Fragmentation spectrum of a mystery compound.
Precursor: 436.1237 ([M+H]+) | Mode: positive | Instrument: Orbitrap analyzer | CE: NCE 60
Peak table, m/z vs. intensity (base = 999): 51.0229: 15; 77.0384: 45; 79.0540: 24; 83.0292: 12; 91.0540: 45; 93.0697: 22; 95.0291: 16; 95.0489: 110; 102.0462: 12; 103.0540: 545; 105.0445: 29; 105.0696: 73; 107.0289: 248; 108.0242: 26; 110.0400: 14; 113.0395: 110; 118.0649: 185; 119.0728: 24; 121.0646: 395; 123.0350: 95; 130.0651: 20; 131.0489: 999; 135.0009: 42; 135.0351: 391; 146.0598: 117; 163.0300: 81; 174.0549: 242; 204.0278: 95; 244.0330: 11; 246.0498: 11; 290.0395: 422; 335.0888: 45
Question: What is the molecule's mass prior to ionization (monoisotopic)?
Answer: 435.1165
Question: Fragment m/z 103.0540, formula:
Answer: C8H7+
Question: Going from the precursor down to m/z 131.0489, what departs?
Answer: C13H12FN5OS
Question: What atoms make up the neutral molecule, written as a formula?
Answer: C22H18FN5O2S
Question: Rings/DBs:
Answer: 16
Question: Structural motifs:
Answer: amide, benzene ring, thiophene, aryl fluoride
Question: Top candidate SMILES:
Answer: NC(=O)c1cccc(CCNC(=O)c2nc(-c3cccs3)n(-c3cccc(F)c3)n2)c1
